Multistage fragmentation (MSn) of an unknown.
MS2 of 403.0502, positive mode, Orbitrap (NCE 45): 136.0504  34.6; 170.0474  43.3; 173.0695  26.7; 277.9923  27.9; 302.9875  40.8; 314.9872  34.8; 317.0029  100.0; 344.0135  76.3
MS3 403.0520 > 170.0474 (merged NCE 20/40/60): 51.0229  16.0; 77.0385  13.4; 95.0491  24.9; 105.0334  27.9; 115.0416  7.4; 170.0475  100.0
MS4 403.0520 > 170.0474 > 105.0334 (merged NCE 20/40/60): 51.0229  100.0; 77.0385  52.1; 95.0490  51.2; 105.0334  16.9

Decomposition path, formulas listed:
C16H16BrN6O2+ -(C6H10BrN4O)-> C10H6N2O+
adduct	[M+H]+
formula	C16H15BrN6O2
smiles	CNC(=O)Cn1cc(Nc2cc(Oc3ccccc3Br)ncn2)cn1
